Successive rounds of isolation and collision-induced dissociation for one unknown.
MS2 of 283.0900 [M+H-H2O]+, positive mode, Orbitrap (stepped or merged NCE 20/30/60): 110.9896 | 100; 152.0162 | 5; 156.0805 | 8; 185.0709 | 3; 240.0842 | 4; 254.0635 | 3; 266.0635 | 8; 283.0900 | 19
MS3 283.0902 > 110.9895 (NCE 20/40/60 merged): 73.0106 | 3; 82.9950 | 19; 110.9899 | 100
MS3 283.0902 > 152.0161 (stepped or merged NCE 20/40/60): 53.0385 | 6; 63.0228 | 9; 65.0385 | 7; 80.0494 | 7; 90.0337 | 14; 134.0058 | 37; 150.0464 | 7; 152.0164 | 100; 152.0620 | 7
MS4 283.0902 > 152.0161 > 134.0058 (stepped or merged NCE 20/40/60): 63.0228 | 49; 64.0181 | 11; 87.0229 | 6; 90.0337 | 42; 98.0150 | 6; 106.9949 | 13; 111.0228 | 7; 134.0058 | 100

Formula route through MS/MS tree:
C16H15N2OS+ -(C11H12N2)-> C5H3OS+
C16H15N2OS+ -(C9H9N)-> C7H6NOS+ -(H2O)-> C7H4NS+
Formula	C16H16N2O2S
Smiles	Cn1ccc2cc(C(O)CNC(=O)c3ccsc3)ccc21
